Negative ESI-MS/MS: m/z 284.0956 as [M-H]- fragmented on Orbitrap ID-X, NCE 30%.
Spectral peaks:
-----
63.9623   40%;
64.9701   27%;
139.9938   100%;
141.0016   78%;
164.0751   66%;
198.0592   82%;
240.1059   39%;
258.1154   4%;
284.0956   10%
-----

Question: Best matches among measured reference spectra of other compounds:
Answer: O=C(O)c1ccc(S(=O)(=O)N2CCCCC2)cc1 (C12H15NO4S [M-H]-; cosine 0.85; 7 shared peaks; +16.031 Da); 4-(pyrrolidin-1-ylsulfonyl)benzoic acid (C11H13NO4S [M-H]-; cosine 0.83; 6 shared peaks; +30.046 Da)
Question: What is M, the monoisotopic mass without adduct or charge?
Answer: 285.1035
Question: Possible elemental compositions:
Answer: C7H20N5O3PS (+1.5 ppm), C10H17F2NO6 (+1.7 ppm), C13H19NO4S (-2.1 ppm), C11H13F2N5O2 (-3.0 ppm), C12H17FN3O2P (-4.8 ppm); 11 CHNOPSFCl formulas within 5 ppm
Question: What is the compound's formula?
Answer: C13H19NO4S
Question: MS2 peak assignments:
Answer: 198.0592 C9H12NO2S-, 141.0016 C6H5O2S-, 139.9938 C6H4O2S-
Question: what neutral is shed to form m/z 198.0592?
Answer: C4H6O2
Question: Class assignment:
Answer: Benzene and substituted derivatives / Benzenesulfonamides
Question: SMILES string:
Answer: CCCN(CCC)S(=O)(=O)c1ccc(C(=O)O)cc1
Question: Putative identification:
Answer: probenecid
